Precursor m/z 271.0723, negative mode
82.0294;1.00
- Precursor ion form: [M-H]-
- If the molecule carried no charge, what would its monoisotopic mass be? 272.0797
- State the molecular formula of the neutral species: C14H12N2O4
- Resolved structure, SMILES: Cc1cc(C(=O)N2CC(C(=O)O)c3ccccc32)no1
- MS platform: Bruker timsTOF Pro 2
- CE: 20 eV
- CCS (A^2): 255.5
